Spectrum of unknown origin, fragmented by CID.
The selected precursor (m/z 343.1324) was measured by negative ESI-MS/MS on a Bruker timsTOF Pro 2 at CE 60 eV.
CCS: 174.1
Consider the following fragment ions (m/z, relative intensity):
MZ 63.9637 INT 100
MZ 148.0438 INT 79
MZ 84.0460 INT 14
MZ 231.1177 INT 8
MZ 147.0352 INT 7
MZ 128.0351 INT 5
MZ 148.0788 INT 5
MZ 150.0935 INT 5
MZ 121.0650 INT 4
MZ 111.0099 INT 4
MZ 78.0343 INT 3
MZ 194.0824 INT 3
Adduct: [M-H]-. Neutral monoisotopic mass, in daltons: 344.1406. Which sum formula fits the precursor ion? C15H23N2O5S-. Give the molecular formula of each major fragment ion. 231.1177 C10H19N2O2S-; 150.0935 C9H12NO-; 148.0788 C6H14NOS-; 148.0438 C5H10NO2S-; 147.0352 C5H9NO2S-; 128.0351 C5H6NO3-; 84.0460 C4H6NO-; 63.9637 O2S-. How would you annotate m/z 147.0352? C5H9NO2S-. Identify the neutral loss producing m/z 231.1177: C5H4O3. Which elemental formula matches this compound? C15H24N2O5S. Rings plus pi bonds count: 5. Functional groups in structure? carboxylic acid; amide; sulfonamide; piperidine. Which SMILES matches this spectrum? O=C(O)C1CC1C(=O)N1CCCC(S(=O)(=O)NC2CCCC2)C1.
